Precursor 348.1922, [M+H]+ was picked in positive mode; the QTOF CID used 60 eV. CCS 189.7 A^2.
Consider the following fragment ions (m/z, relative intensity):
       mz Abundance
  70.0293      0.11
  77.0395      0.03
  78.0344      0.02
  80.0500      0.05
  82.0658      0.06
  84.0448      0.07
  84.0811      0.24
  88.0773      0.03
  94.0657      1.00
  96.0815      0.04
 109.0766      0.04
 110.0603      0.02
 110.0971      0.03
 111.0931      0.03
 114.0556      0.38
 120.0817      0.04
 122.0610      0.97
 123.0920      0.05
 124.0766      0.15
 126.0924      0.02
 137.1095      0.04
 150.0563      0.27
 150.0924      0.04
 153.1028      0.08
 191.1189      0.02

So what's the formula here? C18H25N3O4
SMILES: Cc1nc(C2CC2)oc1C(=O)N1CCCCC1C(=O)N1CCOCC1
